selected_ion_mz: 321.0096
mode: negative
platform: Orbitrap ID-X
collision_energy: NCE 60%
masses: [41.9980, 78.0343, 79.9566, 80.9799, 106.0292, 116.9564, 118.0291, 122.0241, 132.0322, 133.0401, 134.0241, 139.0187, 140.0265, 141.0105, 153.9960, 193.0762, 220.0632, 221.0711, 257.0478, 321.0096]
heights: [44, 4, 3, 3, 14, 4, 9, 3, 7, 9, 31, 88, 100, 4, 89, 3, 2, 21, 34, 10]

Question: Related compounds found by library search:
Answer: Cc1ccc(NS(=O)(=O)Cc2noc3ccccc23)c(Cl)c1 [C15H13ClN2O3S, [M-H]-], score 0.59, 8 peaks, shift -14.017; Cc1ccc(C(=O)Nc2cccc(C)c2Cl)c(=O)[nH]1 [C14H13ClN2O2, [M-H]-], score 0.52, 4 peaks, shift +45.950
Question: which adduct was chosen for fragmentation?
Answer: [M-H]-
Question: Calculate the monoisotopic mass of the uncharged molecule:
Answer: 322.0179
Question: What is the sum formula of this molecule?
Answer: C14H11ClN2O3S
Question: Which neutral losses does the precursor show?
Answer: O2S (sulfur dioxide) to 257.0478
Question: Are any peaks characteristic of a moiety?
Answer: 41.9980 = cyanate
Question: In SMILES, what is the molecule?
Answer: Cc1ccc(N2C(=O)Nc3ccccc3S2(=O)=O)cc1Cl
